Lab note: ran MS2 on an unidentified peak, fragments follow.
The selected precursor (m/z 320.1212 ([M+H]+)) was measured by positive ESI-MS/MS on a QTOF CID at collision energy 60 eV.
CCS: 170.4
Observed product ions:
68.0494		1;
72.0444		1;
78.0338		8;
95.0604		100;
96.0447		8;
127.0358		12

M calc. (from [M+H]+): 320.1212 - 1.0073 = 319.1139 Da
Q: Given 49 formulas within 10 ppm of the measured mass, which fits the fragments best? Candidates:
C11H13N9O3 -0.7 ppm, 100%
C16H15F2N3O2 +2.2 ppm, 100%
C10H17N5O7 +3.5 ppm, 100%
Spectrum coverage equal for C16H15F2N3O2 and C11H13N9O3. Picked C16H15F2N3O2, +2.2 ppm, RDBE 10.
Fragment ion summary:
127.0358 C7H5F2+, loss of C9H11N3O2
96.0447 C5H6NO+, loss of C11H10F2N2O
95.0604 C5H7N2+, loss of C11H9F2NO2
78.0338 C5H4N+, loss of C11H12F2N2O2
Give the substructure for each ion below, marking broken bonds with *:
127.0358 *Cc1cccc(F)c1F
95.0604 *Nc1ccncc1
78.0338 *c1ccncc1
Spectrum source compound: O=C(Cc1cccc(F)c1F)NCCC(=O)Nc1ccncc1, C16H15F2N3O2.
